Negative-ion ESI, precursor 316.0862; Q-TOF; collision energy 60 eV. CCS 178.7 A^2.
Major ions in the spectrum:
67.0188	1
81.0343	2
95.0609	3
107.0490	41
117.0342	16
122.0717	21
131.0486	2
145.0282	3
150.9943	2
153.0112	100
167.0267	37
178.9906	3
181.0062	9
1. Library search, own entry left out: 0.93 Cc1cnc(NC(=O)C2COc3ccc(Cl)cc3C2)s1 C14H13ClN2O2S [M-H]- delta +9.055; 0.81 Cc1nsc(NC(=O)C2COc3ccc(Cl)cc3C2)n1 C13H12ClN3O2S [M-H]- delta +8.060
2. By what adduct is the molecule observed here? [M-H]-
3. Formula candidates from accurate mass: C16H16ClN3O2 (+1.2 ppm), C14H12FN5O3 (+3.3 ppm), C11H18F3NO4S (+8.2 ppm); 55 CHNOPSFCl formulas within 10 ppm
4. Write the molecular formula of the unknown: C16H16ClN3O2
5. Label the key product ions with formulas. 181.0062 C9H6ClO2-, 167.0267 C9H8ClO-, 153.0112 C8H6ClO-, 122.0717 C6H8N3-, 117.0342 C8H5O-, 107.0490 C7H7O-, 95.0609 C5H7N2-
6. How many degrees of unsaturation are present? 10
7. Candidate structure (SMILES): CCc1ncc(NC(=O)C2COc3ccc(Cl)cc3C2)cn1
